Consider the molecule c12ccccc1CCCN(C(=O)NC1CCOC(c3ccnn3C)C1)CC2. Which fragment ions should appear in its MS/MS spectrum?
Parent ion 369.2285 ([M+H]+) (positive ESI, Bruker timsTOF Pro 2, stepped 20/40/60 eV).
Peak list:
+++ [30-100%]: 119.0865 [C9H11+], 121.0772 [C7H9N2+], 145.1022 [C11H13+], 165.1033 [C9H13N2O+], 188.1080 [C12H14NO+], 261.1609 [C15H21N2O2+] | ++ [5-30%]: 109.0771 [C6H9N2+], 117.0709 [C9H9+], 147.0928 [C9H11N2+], 205.1349 [C12H17N2O+], 208.1091 [C10H14N3O2+], 369.2297 [C21H29N4O2+]
CCS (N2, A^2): 187.7
